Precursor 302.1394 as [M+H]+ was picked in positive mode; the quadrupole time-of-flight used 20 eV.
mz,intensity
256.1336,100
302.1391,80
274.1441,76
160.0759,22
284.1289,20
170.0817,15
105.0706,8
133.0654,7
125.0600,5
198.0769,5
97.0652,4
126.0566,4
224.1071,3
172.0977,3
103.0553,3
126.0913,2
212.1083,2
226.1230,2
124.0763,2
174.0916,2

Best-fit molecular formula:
C17H19NO4
Best-matching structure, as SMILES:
O=C(C1Cc2ccccc21)N1CC2COCCC2(C(=O)O)C1
